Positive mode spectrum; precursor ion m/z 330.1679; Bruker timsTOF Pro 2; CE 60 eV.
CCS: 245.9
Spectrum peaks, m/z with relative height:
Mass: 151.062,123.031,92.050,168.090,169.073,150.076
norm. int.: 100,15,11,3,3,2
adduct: [M+H]+
formula: C15H19N7O2
smiles: O=C(CCNC(=O)c1nc2n(n1)CCCN2)NCc1cccnc1
